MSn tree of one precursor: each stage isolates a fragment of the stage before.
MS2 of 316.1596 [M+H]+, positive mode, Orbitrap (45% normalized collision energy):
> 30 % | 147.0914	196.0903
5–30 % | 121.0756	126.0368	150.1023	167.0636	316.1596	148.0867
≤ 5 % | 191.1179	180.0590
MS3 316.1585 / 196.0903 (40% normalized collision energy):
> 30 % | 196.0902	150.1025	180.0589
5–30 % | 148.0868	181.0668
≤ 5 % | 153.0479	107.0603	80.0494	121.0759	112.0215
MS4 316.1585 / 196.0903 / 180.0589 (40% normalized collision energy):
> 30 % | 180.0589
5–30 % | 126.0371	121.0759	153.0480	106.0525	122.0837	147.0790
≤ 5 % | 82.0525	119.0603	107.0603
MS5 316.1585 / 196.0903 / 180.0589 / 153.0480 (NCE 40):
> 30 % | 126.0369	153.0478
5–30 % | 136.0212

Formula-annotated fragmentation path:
C16H22N5S+, minus C7H8N2 gives C9H14N3S+, minus CH4 gives C8H10N3S+, minus CHN gives C7H9N2S+
Formula: C16H21N5S. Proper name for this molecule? 4,5-dimethyl-2-(methylsulfanyl)-6-[4-(pyridin-2-yl)piperazin-1-yl]pyrimidine. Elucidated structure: C1CN(c2ccccn2)CCN1c1nc(SC)nc(C)c1C.
